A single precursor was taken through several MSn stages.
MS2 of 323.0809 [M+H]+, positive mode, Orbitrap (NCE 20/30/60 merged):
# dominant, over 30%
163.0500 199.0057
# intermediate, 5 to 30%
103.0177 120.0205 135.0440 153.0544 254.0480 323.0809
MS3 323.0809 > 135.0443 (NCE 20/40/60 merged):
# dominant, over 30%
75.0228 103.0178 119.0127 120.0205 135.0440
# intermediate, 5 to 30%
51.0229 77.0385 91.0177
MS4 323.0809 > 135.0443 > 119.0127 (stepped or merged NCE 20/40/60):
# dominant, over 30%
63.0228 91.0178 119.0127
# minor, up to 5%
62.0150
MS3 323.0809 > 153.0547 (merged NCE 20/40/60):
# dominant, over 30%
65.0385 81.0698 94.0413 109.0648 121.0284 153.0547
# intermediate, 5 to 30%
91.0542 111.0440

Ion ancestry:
C13H15N4O4S+ -(C5H8N4O2S)-> C8H7O2+ -(CH4)-> C7H3O2+
Suggest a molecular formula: C13H14N4O4S. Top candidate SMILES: COC(=O)c1ccc(S(=O)(=O)N2CC(n3ccnn3)C2)cc1.
